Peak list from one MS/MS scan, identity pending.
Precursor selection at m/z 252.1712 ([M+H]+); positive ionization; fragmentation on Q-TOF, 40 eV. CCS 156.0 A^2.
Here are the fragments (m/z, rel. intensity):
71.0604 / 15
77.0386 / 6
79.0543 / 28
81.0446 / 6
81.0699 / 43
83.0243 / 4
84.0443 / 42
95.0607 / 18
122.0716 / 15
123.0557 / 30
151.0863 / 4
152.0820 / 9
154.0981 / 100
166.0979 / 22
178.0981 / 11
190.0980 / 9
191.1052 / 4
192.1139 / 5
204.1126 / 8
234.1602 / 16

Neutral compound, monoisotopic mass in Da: 251.1634
State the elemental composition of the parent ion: C13H22N3O2+
Interpreted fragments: 154.0981 C7H12N3O+, 123.0557 C6H7N2O+, 84.0443 C4H6NO+, 81.0699 C6H9+, 79.0543 C6H7+
Which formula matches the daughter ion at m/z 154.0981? C7H12N3O+
Which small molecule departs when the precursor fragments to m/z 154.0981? C6H10O
Which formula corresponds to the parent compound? C13H21N3O2
How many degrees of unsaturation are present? 5
What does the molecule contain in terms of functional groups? alcohol, methoxy, pyrimidine
Elucidated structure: COc1cc(C)nc(N(C)C2CCCCC2O)n1
